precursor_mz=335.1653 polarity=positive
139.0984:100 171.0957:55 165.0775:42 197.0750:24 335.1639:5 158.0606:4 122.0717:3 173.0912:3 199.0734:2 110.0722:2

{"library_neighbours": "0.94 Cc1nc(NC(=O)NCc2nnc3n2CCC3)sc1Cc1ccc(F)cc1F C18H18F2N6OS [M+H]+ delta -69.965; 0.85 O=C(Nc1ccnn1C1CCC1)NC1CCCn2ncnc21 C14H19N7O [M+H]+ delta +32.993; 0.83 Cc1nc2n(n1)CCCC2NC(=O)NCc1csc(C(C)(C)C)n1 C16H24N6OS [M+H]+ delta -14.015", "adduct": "[M+H]+", "formula": "C15H22N6OS", "smiles": "CCCc1nc(NC(=O)NCc2nnc3n2CCC3)sc1CC", "name": "3-(5-ethyl-4-propyl-1,3-thiazol-2-yl)-1-({5H,6H,7H-pyrrolo[2,1-c][1,2,4]triazol-3-yl}methyl)urea", "instrument": "Bruker timsTOF Pro 2", "collision_energy": "20 eV", "ccs": "186.0"}
